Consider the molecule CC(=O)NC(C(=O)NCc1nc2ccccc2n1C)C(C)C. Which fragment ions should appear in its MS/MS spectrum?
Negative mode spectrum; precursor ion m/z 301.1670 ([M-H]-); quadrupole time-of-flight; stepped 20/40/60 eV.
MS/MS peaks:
259.1570 (100) (C14H19N4O-) | 301.1676 (58) (C16H21N4O2-) | 131.0617 (50) (C8H7N2-) | 102.0343 (5) (C7H4N-) | 117.0455 (2) (C7H5N2-)
Collision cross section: 176.6
